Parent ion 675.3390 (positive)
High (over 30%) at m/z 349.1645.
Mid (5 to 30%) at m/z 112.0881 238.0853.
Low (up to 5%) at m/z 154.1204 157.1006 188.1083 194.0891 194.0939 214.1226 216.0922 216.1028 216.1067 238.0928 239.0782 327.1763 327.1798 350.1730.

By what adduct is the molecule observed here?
[2M+Na]+
What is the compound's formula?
C18H22N4O2
Identify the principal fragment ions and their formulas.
349.1645 C18H22N4NaO2+, 216.1028 C13H14NO2+, 112.0881 C5H10N3+
Inferred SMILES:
Cc1cccc(N2CC(C(=O)Nc3[nH]nc(C)c3C)CC2=O)c1C
MS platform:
Bruker timsTOF Pro 2
CE:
60 eV
Collision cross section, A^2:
273.7
